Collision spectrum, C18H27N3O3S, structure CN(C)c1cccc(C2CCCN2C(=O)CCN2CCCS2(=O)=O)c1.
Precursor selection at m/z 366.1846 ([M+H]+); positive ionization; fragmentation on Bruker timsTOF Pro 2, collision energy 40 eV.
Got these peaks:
132.081: 5
134.027: 50
144.081: 5
159.104: 17
172.112: 5
174.128: 100
191.155: 11
366.186: 6
CCS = 180.1
